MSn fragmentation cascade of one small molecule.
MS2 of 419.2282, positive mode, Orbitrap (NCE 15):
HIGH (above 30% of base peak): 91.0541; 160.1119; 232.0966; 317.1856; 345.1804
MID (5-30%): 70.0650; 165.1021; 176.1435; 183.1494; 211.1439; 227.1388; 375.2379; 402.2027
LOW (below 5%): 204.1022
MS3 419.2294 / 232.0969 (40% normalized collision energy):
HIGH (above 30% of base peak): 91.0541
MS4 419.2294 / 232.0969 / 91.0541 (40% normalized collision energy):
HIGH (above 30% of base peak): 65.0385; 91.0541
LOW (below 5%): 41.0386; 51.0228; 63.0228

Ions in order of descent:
C21H31N4O5+, minus C8H17N3O2 gives C13H14NO3+, minus C6H7NO3 gives C7H7+
Precursor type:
[M+H]+
What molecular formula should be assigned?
C21H30N4O5
Enter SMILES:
CC(C)CC(NC(=O)C1CCCN1C(=O)OCc1ccccc1)C(=O)NCC(N)=O
Which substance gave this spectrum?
Z-Pro-leu-gly-NH2
